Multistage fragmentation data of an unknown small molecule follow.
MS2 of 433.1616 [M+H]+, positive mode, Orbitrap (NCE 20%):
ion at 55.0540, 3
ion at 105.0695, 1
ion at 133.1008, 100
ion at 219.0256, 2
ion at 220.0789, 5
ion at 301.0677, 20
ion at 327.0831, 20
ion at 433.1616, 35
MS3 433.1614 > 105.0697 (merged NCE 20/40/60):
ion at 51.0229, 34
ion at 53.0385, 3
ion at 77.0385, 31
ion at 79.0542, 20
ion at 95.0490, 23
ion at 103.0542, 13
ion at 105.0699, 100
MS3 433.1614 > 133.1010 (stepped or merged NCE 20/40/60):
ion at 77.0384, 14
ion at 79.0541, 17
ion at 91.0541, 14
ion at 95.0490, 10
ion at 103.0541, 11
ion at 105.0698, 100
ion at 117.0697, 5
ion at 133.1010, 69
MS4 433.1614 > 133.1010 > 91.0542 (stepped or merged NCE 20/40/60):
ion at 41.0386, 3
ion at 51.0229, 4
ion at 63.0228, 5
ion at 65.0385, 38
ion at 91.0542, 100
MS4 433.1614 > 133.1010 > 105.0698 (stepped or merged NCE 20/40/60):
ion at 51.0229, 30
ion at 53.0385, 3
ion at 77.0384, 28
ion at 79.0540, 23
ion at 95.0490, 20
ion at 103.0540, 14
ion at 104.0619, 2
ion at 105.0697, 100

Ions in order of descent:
C22H29N2O3S2+ -(C14H20N2O3S2)-> C8H9+
C22H29N2O3S2+ -(C12H16N2O3S2)-> C10H13+ -(C3H6)-> C7H7+
C22H29N2O3S2+ -(C12H16N2O3S2)-> C10H13+ -(C2H4)-> C8H9+
What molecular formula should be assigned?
C22H28N2O3S2
Translate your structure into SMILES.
CCc1ccc(C(C)NS(=O)(=O)c2cc3c(s2)CCN(C(=O)C2CCC2)C3)cc1
Identity:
5-CYCLOBUTANECARBONYL-N-[1-(4-ETHYLPHENYL)ETHYL]-4H,5H,6H,7H-THIENO[3,2-C]PYRIDINE-2-SULFONAMIDE
